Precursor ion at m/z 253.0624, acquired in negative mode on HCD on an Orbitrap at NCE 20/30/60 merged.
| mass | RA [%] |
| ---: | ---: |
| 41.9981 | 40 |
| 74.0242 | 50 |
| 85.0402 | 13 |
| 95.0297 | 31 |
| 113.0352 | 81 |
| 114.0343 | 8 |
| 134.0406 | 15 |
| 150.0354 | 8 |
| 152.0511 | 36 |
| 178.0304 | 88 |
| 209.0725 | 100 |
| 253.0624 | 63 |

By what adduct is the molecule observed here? [M-H]-. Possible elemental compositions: C7H10N8OS (-0.6 ppm), C7H16ClN4O2P (-1.0 ppm), C9H13F3N2OS (-1.5 ppm), C8H16Cl2N4O (-1.7 ppm), C11H11FN2O4 (-2.4 ppm); 11 CHNOPSFCl formulas within 5 ppm. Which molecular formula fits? C11H11FN2O4. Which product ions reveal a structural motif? 74.0242 = glycinate; 41.9981 = cyanate. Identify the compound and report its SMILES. O=C(O)CNC(=O)CNC(=O)c1ccc(F)cc1.
